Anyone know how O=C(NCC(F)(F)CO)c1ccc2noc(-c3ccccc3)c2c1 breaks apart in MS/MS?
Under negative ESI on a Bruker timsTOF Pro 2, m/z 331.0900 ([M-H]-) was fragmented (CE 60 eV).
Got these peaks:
153.034|455; 164.051|98; 165.057|163; 165.061|40; 166.066|70 = C12H8N-; 191.062|54 = C13H7N2-; 192.046|194; 193.054|827 = C13H7NO-; 194.062|854 = C13H8NO-; 219.057|1000 = C11H8FN2O2-; 232.063|67 = C15H8N2O-; 233.072|140 = C15H9N2O-; 243.057|142; 247.052|87; 261.067|122 = C16H9N2O2-; 271.055|56
CCS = 177.9
